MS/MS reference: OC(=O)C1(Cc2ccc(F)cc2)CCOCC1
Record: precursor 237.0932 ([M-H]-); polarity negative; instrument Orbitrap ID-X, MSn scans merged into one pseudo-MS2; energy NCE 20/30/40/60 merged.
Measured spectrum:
strong (>30%): 161.0769 237.0923
medium (5-30%): 146.0535 163.0923
